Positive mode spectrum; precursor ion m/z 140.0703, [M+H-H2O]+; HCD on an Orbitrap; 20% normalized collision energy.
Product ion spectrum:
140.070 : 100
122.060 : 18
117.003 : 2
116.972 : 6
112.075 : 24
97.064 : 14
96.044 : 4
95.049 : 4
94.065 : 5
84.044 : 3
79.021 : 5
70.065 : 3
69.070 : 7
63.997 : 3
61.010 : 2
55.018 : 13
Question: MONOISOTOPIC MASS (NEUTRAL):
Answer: 157.0739
Question: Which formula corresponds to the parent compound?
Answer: C7H11NO3
Question: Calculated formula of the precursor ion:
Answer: C7H10NO2+
Question: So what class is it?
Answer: Organoheterocyclic compounds > Pyrrolidines
Question: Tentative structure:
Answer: O=C(O)CCC1CCC(=O)N1
Question: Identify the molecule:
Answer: 3-(5-oxopyrrolidin-2-yl)propanoic acid
